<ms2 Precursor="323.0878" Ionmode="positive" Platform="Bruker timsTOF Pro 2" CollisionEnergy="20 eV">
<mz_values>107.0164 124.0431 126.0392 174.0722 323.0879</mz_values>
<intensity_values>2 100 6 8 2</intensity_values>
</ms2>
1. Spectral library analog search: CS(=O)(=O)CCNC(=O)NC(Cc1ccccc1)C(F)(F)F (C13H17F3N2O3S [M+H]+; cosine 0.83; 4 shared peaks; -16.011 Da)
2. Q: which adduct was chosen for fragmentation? [M+H]+
3. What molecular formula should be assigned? C12H16F2N2O4S
4. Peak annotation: 174.0722 C8H10F2NO+; 124.0431 C3H10NO2S+
5. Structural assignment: CS(=O)(=O)CCNC(=O)NCCOc1ccc(F)cc1F
